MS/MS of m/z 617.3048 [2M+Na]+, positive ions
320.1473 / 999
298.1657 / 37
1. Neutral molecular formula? C15H23NO5
2. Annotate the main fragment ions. 320.1473 C15H23NNaO5+
3. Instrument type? Bruker timsTOF Pro 2
4. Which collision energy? 60 eV
5. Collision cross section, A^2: 236.0
